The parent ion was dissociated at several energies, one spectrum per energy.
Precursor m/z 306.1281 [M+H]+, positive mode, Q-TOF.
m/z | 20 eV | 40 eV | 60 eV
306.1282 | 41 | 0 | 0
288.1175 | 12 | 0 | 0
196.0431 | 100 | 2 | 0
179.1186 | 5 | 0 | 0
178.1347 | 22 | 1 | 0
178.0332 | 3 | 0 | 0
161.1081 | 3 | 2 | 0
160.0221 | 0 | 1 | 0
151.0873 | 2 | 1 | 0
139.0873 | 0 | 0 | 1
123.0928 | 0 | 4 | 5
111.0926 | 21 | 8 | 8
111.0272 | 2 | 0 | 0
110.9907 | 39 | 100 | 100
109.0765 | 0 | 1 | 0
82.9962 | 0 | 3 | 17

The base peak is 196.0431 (C9H10NO2S+) when the collision energy is low and 110.9907 (C5H3OS+) when it is high.
Question: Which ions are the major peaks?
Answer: 288.1175 C15H18N3OS+; 196.0431 C9H10NO2S+; 178.1347 C10H16N3+; 111.0926 C6H11N2+; 110.9907 C5H3OS+; 82.9962 C4H3S+
Question: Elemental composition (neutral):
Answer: C15H19N3O2S
Question: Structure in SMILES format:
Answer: n1(C)nc(C)c(C2OCCC2NC(=O)c2ccsc2)c1C
